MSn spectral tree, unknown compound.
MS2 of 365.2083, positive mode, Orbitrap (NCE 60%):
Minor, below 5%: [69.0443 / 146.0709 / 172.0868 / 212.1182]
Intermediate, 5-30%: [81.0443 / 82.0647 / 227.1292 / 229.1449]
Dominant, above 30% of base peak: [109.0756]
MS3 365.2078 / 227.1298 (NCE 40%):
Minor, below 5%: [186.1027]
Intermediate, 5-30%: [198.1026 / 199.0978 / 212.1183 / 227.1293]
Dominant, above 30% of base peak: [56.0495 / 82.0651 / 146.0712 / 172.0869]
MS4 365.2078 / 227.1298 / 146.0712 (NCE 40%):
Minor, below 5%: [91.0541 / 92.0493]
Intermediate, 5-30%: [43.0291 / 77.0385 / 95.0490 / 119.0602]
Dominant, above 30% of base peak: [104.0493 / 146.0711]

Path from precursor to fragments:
C20H25N6O+, minus C7H10N2O gives C13H15N4+, minus C5H7N gives C8H8N3+
{"adduct": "[M+H]+", "formula": "C20H24N6O", "smiles": "CC(C)(C(=O)N1CCC(c2nc(-c3ccccc3)n[nH]2)CC1)c1cnc[nH]1"}
